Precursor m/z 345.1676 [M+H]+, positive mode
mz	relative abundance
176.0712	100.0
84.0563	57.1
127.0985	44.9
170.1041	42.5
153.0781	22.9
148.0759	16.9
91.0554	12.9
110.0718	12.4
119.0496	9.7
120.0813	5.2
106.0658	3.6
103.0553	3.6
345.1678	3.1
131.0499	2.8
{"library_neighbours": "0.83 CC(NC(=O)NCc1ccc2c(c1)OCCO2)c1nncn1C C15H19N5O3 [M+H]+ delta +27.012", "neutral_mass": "344.1597", "candidate_formulas": "C11H23F3N6OS (-0.8 ppm), C18H23F3O3 (+1.1 ppm), C16H20N6O3 (+1.8 ppm), C14H19F3N6O (+8.9 ppm), C21H20N4O (-9.8 ppm); 58 CHNOPSFCl formulas within 10 ppm", "formula": "C16H20N6O3", "fragments": "176.0712 C10H10NO2+; 127.0985 C5H11N4+; 84.0563 C3H6N3+", "smiles": "CC(NC(=O)NC(C)c1nncn1C)c1ccc2c(c1)NC(=O)CO2", "instrument": "Bruker timsTOF Pro 2", "collision_energy": "stepped 20/40/60 eV", "ccs": "172.3"}
